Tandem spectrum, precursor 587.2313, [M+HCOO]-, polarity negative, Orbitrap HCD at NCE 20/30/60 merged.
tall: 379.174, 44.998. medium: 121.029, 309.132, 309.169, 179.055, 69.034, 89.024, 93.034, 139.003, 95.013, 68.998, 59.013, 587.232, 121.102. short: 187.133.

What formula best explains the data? C26H38O12. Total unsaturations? 8. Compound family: Carbohydrates and carbohydrate conjugates. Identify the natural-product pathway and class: Terpenoids > Monoterpenoids > Secoiridoid monoterpenoids. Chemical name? Jasminin. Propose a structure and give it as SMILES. C1=C2C(=O)OC3CC(C(C)CO)C(COC(=O)CC2C(=CC)C(OC2OC(CO)C(O)C(O)C2O)O1)C3C. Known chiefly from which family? Oleaceae.
